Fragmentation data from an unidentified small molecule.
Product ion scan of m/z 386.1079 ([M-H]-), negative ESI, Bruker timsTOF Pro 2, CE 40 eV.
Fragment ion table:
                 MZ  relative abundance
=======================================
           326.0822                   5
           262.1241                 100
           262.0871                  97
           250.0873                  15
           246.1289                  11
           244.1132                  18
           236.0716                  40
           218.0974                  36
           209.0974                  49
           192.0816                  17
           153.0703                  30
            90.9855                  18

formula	C20H21NO5S
smiles	COC(=O)C1(NC(=O)c2ccc(-c3ccccc3)cc2)CCS(=O)(=O)CC1
